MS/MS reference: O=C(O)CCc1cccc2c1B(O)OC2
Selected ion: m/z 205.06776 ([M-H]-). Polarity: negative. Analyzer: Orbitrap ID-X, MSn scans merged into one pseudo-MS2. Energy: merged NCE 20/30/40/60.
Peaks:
(42.99941,473) (159.06215,154) (161.07775,999) (187.05692,55) (205.06731,199)
